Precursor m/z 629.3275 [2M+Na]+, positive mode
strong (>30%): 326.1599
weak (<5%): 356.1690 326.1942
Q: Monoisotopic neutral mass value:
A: 303.1695
Q: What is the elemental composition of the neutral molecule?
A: C15H21N5O2
Q: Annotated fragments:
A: 326.1599 C15H21N5NaO2+
Q: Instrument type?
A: Bruker timsTOF Pro 2
Q: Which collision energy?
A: 40 eV
Q: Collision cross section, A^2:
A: 247.4
